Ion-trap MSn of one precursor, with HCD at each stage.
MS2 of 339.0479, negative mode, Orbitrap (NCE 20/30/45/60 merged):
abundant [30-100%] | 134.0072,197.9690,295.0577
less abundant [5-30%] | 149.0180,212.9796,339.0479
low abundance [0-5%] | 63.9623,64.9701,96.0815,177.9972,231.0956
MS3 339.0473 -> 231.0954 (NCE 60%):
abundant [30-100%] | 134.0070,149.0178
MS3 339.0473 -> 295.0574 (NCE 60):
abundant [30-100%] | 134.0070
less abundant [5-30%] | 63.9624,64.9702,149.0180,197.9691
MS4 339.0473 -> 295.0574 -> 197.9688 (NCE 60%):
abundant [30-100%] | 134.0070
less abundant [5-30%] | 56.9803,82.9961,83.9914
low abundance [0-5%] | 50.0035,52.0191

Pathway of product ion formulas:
C14H15N2O4S2- -(CO2)-> C13H15N2O2S2- -(C6H11N)-> C7H4NO2S2-
Adduct:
[M-H]-
Formula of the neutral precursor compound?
C14H16N2O4S2
Compound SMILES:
CCC1C(C(=O)O)CCN1S(=O)(=O)c1cnc2ccsc2c1
